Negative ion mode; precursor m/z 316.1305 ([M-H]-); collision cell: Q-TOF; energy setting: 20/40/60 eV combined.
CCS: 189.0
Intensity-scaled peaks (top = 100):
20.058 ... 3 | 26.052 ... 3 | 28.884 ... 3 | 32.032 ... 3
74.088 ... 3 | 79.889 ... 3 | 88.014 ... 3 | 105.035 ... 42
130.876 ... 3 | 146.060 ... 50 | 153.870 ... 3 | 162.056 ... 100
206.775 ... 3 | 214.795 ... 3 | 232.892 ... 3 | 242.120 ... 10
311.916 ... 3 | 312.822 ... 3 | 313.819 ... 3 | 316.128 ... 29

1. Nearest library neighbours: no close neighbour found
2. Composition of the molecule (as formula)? C16H19N3O4
3. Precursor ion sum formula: C16H18N3O4-
4. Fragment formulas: 162.056 C9H8NO2-, 146.060 C9H8NO-, 105.035 C7H5O-
5. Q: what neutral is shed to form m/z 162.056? C7H10N2O2
6. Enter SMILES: Cc1noc(C2(NC(=O)Cc3ccc(O)cc3)CCOCC2)n1
7. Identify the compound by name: 2-(4-hydroxyphenyl)-N-[4-(3-methyl-1,2,4-oxadiazol-5-yl)oxan-4-yl]acetamide
